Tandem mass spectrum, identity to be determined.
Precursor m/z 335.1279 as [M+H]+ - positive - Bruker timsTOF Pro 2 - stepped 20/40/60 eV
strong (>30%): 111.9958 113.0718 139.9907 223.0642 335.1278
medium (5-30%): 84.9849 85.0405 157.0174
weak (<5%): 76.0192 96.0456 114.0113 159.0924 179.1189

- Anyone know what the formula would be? C16H19ClN4O2
- Structure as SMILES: CCn1cc(OC2CCCC2NC(=O)c2ccncc2Cl)cn1
